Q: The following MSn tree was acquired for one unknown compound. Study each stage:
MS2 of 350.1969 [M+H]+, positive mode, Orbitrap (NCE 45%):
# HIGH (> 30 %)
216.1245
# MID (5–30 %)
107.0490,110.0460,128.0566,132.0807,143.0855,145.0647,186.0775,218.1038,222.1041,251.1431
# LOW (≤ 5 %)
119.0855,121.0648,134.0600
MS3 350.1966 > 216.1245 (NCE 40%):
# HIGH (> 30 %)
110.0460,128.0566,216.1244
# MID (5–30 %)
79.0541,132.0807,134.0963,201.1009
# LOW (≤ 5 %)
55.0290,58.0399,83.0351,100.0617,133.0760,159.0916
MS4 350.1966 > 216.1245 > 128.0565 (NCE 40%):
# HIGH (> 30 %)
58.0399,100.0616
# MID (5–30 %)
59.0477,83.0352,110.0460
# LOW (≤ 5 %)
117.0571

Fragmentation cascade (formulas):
C20H24N5O+ -(C9H10O)-> C11H14N5+
formula: C20H23N5O
smiles: n12nc(N)nc1NC(c1ccc(CC)cc1)CC2c1ccccc1OC
name: 5-(4-ethylphenyl)-7-(2-methoxyphenyl)-4,5,6,7-tetrahydro[1,2,4]triazolo[1,5-a]pyrimidin-2-ylamine
